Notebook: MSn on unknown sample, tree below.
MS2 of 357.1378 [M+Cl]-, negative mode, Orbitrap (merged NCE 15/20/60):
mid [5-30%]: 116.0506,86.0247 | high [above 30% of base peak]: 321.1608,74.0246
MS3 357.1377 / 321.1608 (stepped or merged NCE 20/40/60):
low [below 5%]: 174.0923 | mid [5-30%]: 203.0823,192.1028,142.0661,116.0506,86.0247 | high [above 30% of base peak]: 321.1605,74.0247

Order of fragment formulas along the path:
C20H22ClN2O2-, minus ClH gives C20H21N2O2-
Q: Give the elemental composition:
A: C20H22N2O2
Q: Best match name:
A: N-(2-phenylpropyl)tryptophan
Q: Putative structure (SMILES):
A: CC(CNC(Cc1c[nH]c2ccccc12)C(=O)O)c1ccccc1
